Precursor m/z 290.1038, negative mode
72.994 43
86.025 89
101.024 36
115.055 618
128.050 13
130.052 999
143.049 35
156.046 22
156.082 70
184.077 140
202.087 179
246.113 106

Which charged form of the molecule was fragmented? [M-H]-. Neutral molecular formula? C15H17NO5. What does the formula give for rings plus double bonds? 8. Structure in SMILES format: O=C(NC1CC(C(=O)O)c2ccccc21)C1COCCO1. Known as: 3-(1,4-dioxane-2-amido)-2,3-dihydro-1H-indene-1-carboxylic acid. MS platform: Bruker timsTOF Pro 2. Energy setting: 40 eV. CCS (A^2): 169.0.
